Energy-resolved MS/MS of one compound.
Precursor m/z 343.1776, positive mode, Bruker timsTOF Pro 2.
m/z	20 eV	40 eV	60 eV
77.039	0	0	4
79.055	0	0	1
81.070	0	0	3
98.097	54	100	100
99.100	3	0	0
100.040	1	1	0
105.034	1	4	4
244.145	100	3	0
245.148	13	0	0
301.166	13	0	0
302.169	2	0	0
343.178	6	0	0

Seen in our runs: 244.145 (C14H18N3O+) tops the low-energy scan, 98.097 (C6H12N+) tops the high-energy scan.
Adduct: [M+H]+
Fragments: 301.166 C16H21N4O2+; 244.145 C14H18N3O+; 98.097 C6H12N+
Formula: C18H22N4O3
Smiles: N1(C(=O)CNC(C)=O)CCCCCC1c1noc(-c2ccccc2)n1
